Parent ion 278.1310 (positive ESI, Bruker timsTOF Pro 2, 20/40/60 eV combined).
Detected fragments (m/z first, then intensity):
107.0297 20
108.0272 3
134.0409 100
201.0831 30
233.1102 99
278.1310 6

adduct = [M+H]+
neutral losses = CH3NO (formamide (or NH3 + CO)) to 233.1102
formula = C14H16FN3O2
smiles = COC1CC(C(N)=O)N(Cc2ccc(C#N)cc2F)C1
